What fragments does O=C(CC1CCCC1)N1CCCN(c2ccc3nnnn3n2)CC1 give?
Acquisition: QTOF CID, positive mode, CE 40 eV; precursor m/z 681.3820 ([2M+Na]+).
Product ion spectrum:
mz, I
352.187, 999
296.174, 284
269.163, 223
247.180, 37
186.101, 75
